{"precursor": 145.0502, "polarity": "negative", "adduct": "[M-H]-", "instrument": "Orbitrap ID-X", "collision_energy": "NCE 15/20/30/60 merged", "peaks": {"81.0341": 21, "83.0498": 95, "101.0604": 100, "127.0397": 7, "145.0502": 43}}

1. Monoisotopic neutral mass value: 146.0579
2. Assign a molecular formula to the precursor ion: C6H9O4-
3. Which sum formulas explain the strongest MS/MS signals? 101.0604 C5H9O2-; 83.0498 C5H7O-; 81.0341 C5H5O-
4. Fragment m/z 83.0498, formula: C5H7O-
5. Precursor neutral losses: CO2 (carbon dioxide) to 101.0604
6. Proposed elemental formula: C6H10O4
7. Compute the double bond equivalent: 2
8. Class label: Fatty acids and conjugates
9. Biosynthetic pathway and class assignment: Fatty acids > Fatty Acids and Conjugates > Dicarboxylic acids
10. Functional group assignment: carboxylic acid
11. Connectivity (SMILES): O=C(O)CCCCC(=O)O
12. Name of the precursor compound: adipic acid
